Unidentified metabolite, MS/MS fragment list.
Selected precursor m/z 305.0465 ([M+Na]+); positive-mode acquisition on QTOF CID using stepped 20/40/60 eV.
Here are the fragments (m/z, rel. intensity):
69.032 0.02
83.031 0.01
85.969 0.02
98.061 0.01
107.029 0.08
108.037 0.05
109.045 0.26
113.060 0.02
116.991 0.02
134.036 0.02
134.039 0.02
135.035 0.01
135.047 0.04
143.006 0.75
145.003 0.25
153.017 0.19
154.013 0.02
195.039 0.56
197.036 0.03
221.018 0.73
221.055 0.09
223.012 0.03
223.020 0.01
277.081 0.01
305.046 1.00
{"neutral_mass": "282.0571", "fragments": "143.006 C7H5ClF+; 109.045 C7H6F+; 108.037 C7H5F+; 107.029 C7H4F+", "formula": "C13H12ClFN2O2", "rdbe": "8", "groups": "amide, benzene ring, aryl fluoride, aryl chloride", "smiles": "Cc1cc(C(=O)N(C)Cc2c(F)cccc2Cl)no1"}
